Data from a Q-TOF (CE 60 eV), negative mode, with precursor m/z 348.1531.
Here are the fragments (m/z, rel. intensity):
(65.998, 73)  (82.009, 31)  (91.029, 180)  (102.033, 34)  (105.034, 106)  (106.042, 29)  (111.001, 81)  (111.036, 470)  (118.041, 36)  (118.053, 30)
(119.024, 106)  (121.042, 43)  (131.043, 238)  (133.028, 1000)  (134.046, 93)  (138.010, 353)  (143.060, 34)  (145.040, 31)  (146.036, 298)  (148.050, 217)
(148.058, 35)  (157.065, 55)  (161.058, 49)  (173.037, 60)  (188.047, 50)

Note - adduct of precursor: [M-H]-. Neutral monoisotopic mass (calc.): 349.1602. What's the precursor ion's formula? C18H20F2N3O2-. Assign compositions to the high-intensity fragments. 146.036 C7H4N3O-; 138.010 C5HFN3O-; 111.036 C5H4FN2-. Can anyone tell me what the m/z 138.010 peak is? C5HFN3O-. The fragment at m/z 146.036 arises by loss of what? C11H16F2O. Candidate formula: C18H21F2N3O2. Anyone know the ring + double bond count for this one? 9. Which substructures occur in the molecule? amide, benzene ring, pyrazole. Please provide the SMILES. CCC1(CNC(=O)c2cnn(C)c2C(F)F)OCCc2ccccc21.
